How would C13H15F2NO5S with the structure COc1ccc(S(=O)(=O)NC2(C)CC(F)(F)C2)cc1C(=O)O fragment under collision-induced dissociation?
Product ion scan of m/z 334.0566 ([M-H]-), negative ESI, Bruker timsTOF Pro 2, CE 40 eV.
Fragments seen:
63.9622   2
76.0318   11
80.0508   42
82.9613   13
100.0570   12
139.9942   100
145.0656   2
156.0125   2
164.0184   6
184.0253   37
220.0441   16
240.0499   10
260.0561   29
